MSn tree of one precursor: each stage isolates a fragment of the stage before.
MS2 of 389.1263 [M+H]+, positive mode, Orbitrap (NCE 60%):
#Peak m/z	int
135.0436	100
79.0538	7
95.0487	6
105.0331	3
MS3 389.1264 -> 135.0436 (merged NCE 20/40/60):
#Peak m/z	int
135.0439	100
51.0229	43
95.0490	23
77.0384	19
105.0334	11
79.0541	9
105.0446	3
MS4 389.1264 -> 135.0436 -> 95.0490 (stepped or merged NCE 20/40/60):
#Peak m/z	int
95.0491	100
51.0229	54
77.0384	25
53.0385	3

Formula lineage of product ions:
C20H22ClN2O4+ -(C12H15ClN2O2)-> C8H7O2+ -(C2O)-> C6H7O+
1. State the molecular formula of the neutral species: C20H21ClN2O4
2. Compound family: Organoheterocyclic compounds / Benzodioxoles
3. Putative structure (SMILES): O=C(COc1ccc(Cl)cc1)N1CCN(Cc2ccc3c(c2)OCO3)CC1
4. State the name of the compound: fipexide
